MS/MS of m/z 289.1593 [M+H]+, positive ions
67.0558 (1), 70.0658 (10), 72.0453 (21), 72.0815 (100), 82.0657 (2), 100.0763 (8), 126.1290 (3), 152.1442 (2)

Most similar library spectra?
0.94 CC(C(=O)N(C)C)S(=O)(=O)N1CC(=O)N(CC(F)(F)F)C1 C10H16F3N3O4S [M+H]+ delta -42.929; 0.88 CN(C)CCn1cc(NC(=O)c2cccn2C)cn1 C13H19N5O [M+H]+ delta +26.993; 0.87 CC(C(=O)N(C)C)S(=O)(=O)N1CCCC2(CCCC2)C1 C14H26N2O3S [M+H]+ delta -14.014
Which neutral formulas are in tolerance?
C8H19F3N6O2 (-0.5 ppm), C11H21FN6S (-4.2 ppm), C13H24N2O3S (+4.4 ppm); 20 CHNOPSFCl formulas within 10 ppm
What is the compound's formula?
C13H24N2O3S
What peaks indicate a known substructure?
70.0658 = pyrrolinium (proline/pyrrolidine immonium)
Contained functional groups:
amide, sulfonamide, pyrrolidine
Compound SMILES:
CC(C(=O)N(C)C)S(=O)(=O)N1CCC(CC2CC2)C1
What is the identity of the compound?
2-{[3-(cyclopropylmethyl)pyrrolidin-1-yl]sulfonyl}-N,N-dimethylpropanamide
Which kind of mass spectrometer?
Bruker timsTOF Pro 2
Collision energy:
60 eV
